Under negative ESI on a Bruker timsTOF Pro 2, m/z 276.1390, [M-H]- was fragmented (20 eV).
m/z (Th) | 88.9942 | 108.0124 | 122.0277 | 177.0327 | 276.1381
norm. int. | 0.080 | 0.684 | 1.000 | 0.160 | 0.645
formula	C11H23N3O3S
smiles	CCNS(=O)(=O)CCNC(=O)N(C)CC1CCC1
